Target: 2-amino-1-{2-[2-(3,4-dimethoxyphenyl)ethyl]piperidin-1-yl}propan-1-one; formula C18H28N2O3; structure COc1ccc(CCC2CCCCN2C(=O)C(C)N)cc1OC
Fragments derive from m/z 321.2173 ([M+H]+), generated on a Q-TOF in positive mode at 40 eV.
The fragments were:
95.086   0.04 / 112.112   0.03 / 151.076   1.00 / 153.091   0.03 / 159.081   0.02 / 165.092   0.03 / 177.092   0.21 / 191.108   0.19 / 201.128   0.07 / 202.136   0.04 / 233.154   0.10 / 250.181   0.63
